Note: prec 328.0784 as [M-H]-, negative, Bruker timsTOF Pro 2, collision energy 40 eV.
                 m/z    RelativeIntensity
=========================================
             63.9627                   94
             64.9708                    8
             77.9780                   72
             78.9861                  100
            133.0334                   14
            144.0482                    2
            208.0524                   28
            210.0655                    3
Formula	C15H20ClNO3S
Smiles	CC=CCS(=O)(=O)CC(=O)NC(CC)c1ccc(Cl)cc1
Name	2-(but-2-ene-1-sulfonyl)-N-[1-(4-chlorophenyl)propyl]acetamide
